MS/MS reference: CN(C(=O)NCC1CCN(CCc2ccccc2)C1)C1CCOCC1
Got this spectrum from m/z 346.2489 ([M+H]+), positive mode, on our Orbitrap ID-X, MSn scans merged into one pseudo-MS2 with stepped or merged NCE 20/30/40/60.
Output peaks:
51.023 / 0.15 [C4H3+]; 77.039 / 0.17 [C6H5+]; 79.054 / 0.19 [C6H7+]; 95.049 / 0.12 [C6H7O+]; 103.054 / 0.13 [C8H7+]; 105.070 / 1.00 [C8H9+]; 139.087 / 0.10 [C7H11N2O+]; 231.149 / 1.00 [C14H19N2O+]
